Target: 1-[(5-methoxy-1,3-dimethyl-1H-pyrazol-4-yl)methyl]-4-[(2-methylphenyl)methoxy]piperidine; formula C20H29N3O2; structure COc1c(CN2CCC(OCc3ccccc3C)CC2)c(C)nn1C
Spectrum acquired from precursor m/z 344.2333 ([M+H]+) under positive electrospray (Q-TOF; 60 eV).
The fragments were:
S, 30-100%:
95.061	123.056	124.063	139.087
M, 5-30%:
96.045	96.069
W, 0-5%:
81.044	82.065	140.085
Collision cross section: 189.3
